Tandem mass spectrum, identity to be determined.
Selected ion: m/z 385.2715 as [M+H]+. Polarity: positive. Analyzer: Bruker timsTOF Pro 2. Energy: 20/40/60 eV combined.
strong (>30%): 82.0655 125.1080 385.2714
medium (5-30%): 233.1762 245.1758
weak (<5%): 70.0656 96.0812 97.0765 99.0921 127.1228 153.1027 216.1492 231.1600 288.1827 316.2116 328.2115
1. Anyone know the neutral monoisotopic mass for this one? 384.2638
2. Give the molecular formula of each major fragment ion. 233.1762 C13H21N4+, 125.1080 C7H13N2+, 82.0655 C5H8N+
3. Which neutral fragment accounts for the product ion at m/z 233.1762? C8H12N2O
4. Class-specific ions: 70.0656 = pyrrolinium (proline/pyrrolidine immonium)
5. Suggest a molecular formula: C21H32N6O
6. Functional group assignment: amide; tertiary amine; aniline nitrogen; piperidine; piperazine; pyrrolidine; pyrimidine
7. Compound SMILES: O=C(C1CN2CCCN1CC2)N1CCC(c2nccc(N3CCCC3)n2)CC1
